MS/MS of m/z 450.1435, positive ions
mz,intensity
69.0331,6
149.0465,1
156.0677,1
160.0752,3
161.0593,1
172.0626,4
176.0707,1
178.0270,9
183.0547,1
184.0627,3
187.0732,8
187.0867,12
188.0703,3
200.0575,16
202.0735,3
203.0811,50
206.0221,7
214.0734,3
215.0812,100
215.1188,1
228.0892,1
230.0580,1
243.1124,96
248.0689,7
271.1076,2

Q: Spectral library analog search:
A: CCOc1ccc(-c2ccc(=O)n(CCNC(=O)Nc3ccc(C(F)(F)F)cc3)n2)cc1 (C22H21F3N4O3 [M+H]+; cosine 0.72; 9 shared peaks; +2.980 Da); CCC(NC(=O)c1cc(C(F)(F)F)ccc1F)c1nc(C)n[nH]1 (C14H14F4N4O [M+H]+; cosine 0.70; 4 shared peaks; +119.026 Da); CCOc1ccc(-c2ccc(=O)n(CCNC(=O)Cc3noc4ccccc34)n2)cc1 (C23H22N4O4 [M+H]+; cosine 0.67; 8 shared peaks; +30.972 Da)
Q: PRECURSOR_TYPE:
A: [M+H]+
Q: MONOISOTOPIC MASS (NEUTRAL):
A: 449.1363
Q: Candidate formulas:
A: C22H19F4N3O3 (-0.1 ppm), C21H28N3O2PS2 (+0.4 ppm), C21H20N7O3P (-0.7 ppm); 120 CHNOPSFCl formulas within 5 ppm
Q: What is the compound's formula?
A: C22H19F4N3O3
Q: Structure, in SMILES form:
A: COc1ccc(-c2ccc(=O)n(CCCC(=O)Nc3ccc(F)c(C(F)(F)F)c3)n2)cc1
Q: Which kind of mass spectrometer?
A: Orbitrap ID-X
Q: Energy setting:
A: NCE 60
